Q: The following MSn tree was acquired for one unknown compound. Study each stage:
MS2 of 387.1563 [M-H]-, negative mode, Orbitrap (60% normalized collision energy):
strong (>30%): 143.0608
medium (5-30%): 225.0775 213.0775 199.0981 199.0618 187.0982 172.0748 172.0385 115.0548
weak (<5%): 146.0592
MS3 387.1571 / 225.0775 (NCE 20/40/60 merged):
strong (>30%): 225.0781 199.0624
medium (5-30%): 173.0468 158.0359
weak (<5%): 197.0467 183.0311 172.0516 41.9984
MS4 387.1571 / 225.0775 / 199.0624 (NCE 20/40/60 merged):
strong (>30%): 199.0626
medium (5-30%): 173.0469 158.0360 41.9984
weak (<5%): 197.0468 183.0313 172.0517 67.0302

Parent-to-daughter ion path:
C21H19N6O2-, minus C9H10N2O gives C12H9N4O-, minus C2H2 gives C10H7N4O-
Question: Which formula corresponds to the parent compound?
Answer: C21H20N6O2
Question: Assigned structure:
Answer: O=C(Nc1ccc2nc(N3CCOCC3)[nH]c2c1)c1cn[nH]c1-c1ccccc1
